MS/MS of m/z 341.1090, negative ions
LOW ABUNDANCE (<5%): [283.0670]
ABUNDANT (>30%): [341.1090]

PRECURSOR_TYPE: [M-H]-
Which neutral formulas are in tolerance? C14H25ClFO4P (-0.1 ppm), C14H19FN4O3S (+0.3 ppm), C14H16F6N2O (-1.2 ppm), C9H23ClN8S2 (-3.8 ppm); 36 CHNOPSFCl formulas within 5 ppm
Molecular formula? C14H19FN4O3S
Top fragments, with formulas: 283.0670 C11H12FN4O2S-
Best-matching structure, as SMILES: CC(CO)NS(=O)(=O)c1cc(F)ccc1NCc1ccn(C)n1
Which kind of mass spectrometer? Orbitrap ID-X
CE: NCE 20%
